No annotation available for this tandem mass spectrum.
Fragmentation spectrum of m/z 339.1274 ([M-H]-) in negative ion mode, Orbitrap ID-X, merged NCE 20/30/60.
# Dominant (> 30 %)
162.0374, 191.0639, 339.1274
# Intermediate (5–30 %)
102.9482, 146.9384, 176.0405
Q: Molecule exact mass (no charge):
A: 340.1358
Q: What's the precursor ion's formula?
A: C18H19N4OS-
Q: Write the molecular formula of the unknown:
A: C18H20N4OS
Q: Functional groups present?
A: amide; aniline nitrogen; benzene ring; pyridine; thiazole
Q: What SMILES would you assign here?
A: Cc1ccc(C)c2sc(N(C)CC(=O)NCc3cccnc3)nc12
